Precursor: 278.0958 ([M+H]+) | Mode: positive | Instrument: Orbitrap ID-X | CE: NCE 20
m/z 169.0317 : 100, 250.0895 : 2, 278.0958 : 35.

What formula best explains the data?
C13H15N3O2S
Resolved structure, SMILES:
CS(=O)(=O)c1ccccc1Cn1cc(C2CC2)nn1
